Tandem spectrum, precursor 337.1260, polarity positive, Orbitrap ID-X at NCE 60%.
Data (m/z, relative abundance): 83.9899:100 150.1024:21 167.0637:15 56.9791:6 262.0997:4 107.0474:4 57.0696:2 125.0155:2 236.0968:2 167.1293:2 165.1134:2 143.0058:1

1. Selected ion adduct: [M+H]+
2. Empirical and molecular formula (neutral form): C14H20N6S2
3. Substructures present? thioether; pyrazole
4. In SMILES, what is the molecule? n1nc2sc(-c3cc(CC(C)C)[nH]n3)nn2c1CSC(C)C
